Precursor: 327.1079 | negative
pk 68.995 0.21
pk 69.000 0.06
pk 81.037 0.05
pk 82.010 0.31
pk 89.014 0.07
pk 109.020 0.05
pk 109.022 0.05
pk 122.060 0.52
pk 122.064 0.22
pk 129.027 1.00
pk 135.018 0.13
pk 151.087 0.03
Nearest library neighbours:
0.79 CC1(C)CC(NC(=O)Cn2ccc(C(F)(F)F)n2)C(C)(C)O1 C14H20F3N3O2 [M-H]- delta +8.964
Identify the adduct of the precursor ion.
[M-H]-
Which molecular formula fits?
C14H15F3N4O2
Enter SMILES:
Cc1cc(C)c(CNC(=O)Cn2ccc(C(F)(F)F)n2)c(=O)[nH]1
Instrument:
Bruker timsTOF Pro 2
Collision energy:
60 eV
CCS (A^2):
176.0
